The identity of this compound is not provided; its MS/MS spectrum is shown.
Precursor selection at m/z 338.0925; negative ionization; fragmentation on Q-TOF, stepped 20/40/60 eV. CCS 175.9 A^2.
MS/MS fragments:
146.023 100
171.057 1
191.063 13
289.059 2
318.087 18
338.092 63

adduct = [M-H]-
neutral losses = FH (hydrogen fluoride) to 318.087
formula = C16H13F4N3O
smiles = c1(NC(=O)c2cccnc2C(F)(F)F)ccc2c(c1F)CCNC2
